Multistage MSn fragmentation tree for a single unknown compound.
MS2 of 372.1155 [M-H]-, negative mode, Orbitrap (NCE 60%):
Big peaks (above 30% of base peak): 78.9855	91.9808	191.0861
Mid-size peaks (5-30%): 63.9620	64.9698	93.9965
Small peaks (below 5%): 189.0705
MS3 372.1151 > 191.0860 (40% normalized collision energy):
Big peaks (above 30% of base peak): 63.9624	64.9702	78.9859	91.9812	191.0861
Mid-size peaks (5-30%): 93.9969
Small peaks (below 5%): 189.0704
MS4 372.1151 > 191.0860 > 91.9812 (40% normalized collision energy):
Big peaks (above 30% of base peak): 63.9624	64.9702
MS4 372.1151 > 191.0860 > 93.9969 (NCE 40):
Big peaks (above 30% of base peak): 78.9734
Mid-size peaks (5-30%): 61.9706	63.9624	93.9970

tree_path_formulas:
C16H23ClN3O3S- -(C9H8ClNO)-> C7H15N2O2S- -(C6H13N)-> CH2NO2S-
C16H23ClN3O3S- -(C9H8ClNO)-> C7H15N2O2S- -(C6H11N)-> CH4NO2S-
FORMULA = C16H24ClN3O3S
SMILES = CS(=O)(=O)NCC1CCCCN1C(=O)NCCc1ccc(Cl)cc1
